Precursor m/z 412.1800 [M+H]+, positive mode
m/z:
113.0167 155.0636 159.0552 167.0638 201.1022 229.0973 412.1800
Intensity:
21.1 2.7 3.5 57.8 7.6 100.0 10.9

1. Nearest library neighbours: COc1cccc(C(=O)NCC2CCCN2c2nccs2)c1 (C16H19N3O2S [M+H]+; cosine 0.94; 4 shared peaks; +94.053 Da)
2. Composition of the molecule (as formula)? C21H25N5O2S
3. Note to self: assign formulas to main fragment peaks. 229.0973 C13H13N2O2+, 167.0638 C8H11N2S+, 113.0167 C4H5N2S+
4. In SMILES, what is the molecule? CCCOc1cn(-c2ccccc2)nc1C(=O)NC1CCN(c2nccs2)CC1
5. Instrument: Orbitrap ID-X
6. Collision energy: NCE 30%
